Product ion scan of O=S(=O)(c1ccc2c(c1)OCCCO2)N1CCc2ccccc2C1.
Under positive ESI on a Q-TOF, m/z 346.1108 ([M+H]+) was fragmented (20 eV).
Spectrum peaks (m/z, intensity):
strong (>30%): 132.081 [C9H10N+] 213.022 [C9H9O4S+] 346.111 [C18H20NO4S+]
medium (5-30%): 149.060 [C9H9O2+] 165.055 215.020
